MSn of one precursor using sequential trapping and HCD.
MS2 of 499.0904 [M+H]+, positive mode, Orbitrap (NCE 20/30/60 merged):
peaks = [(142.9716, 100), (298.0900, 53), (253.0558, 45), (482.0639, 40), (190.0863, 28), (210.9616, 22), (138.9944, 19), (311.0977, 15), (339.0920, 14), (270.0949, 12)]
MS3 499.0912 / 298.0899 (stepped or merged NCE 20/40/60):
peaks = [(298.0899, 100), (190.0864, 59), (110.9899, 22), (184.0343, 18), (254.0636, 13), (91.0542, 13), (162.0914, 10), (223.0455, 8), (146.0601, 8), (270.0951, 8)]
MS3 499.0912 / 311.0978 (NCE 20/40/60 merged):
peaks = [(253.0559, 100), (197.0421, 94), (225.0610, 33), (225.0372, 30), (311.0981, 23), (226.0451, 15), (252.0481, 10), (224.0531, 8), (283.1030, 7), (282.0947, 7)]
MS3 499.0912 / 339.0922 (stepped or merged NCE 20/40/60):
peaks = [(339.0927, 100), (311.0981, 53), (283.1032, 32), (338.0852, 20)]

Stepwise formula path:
C25H24ClN2O3S2+, minus C8H8ClNOS gives C17H16NO2S+
1. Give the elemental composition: C25H23ClN2O3S2
2. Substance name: GNE-140
3. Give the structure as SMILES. O=C1NC(c2ccc(N3CCOCC3)cc2)(c2ccsc2)CC(O)=C1Sc1ccccc1Cl
